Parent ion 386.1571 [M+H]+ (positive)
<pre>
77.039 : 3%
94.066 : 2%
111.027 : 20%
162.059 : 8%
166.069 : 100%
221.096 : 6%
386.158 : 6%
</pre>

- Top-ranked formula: C17H27N3O3S2
- Top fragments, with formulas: 221.096 C8H17N2O3S+; 166.069 C9H12NS+; 162.059 C6H12NO2S+; 111.027 C6H7S+
- what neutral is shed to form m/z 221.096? C9H11NS
- Annotation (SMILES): CN(CC(=O)N(C)C1CCCc2nc(CC)sc21)C1CCS(=O)(=O)C1
- Which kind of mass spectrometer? Bruker timsTOF Pro 2
- Collision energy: stepped 20/40/60 eV
- CCS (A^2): 193.7
